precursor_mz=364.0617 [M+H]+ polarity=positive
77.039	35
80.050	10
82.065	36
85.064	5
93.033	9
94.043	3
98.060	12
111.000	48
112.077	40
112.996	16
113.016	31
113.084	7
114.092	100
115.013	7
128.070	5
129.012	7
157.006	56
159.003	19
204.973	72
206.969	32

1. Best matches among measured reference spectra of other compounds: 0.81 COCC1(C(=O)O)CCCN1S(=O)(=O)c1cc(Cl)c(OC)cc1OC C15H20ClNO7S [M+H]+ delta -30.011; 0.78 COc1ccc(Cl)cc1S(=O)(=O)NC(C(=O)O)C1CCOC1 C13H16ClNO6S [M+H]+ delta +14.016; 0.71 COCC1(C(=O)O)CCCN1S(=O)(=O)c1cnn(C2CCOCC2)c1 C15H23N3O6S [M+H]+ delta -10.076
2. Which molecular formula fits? C14H18ClNO6S
3. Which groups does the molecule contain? carboxylic acid; methoxy; sulfonamide; benzene ring; pyrrolidine; aryl chloride
4. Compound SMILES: COCC1(C(=O)O)CCCN1S(=O)(=O)c1ccc(Cl)cc1OC
5. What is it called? 1-(4-chloro-2-methoxybenzenesulfonyl)-2-(methoxymethyl)pyrrolidine-2-carboxylic acid
6. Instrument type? Bruker timsTOF Pro 2
7. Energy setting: 40 eV
8. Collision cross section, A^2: 169.3
